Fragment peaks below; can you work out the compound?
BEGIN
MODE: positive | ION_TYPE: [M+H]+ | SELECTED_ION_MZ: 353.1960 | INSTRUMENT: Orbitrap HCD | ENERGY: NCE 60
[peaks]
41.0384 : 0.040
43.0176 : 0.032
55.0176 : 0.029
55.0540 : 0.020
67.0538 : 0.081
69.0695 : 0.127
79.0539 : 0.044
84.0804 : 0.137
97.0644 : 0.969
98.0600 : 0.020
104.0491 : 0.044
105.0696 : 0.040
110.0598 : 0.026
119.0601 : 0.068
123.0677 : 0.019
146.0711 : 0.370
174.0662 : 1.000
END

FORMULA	C20H24N4O2
NAME	2-{[1-(2,2-dimethylcyclopropanecarbonyl)piperidin-4-yl]oxy}-5-(pyridin-4-yl)pyrimidine
SMILES	CC1(C)CC1C(=O)N1CCC(Oc2ncc(-c3ccncc3)cn2)CC1
